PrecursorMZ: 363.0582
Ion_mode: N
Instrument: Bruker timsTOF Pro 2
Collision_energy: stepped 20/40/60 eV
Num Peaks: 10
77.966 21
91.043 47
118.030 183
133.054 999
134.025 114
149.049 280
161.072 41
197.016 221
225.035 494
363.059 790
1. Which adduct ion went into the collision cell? [M-H]-
2. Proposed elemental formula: C17H17ClN2O3S
3. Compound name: N-(4-{[2-(4-chlorophenyl)azetidin-1-yl]sulfonyl}phenyl)acetamide
4. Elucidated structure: CC(=O)Nc1ccc(S(=O)(=O)N2CCC2c2ccc(Cl)cc2)cc1
